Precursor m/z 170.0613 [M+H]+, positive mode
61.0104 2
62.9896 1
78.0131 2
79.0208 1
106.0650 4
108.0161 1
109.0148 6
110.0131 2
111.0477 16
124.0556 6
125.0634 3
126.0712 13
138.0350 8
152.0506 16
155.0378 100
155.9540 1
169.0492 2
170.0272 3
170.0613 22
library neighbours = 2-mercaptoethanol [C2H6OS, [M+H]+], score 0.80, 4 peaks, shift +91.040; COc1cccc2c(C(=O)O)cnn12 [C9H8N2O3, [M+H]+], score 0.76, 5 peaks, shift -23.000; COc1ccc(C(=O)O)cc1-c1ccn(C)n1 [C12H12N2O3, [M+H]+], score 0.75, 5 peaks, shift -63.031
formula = C8H8FNO2
fragments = 155.0378 C7H6FNO2+, 152.0506 C8H7FNO+, 138.0350 C7H5FNO+, 126.0712 C7H9FN+, 111.0477 C6H6FN+
smiles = CNc1ccc(C(=O)O)cc1F
name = 3-fluoro-4-(methylamino)benzoic acid
instrument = Orbitrap ID-X
collision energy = NCE 30%
